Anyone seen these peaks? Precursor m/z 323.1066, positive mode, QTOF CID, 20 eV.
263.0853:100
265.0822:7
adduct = [M+H]+
candidate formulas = C10H21F2O7P (+0.1 ppm), C23H14O2 (-0.2 ppm), C15H18N2O4S (+1.8 ppm); 68 CHNOPSFCl formulas within 10 ppm
formula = C15H18N2O4S
fragments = 263.0853 C13H15N2O2S+
groups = carboxylic acid; nitrile; sulfonamide; benzene ring; piperidine
smiles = N#CCc1cccc(S(=O)(=O)N2CCCCC2CC(=O)O)c1
name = 2-{1-[3-(cyanomethyl)benzenesulfonyl]piperidin-2-yl}acetic acid
